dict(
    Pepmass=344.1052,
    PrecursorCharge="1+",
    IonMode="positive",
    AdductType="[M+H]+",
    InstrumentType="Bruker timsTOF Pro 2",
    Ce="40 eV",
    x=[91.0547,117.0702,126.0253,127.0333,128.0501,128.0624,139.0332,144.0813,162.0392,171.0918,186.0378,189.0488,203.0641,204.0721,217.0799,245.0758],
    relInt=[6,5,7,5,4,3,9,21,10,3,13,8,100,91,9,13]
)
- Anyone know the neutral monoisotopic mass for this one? 343.0966
- Precursor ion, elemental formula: C15H17F3N3OS+
- Assign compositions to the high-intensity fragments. 245.0758 C13H13N2OS+, 217.0799 C12H13N2S+, 203.0641 C11H11N2S+, 171.0918 C11H11N2+, 91.0547 C7H7+
- Deduce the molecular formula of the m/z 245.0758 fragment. C13H13N2OS+
- Which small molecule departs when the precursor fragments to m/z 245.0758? C2H4F3N
- List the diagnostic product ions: 91.0547 = benzyl/tropylium
- Which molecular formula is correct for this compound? C15H16F3N3OS
- What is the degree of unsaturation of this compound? 8
- Structural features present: amide; thioether; benzene ring; imidazole; trifluoromethyl
- Resolved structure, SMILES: Cc1[nH]c(SCC(=O)NCC(F)(F)F)nc1Cc1ccccc1
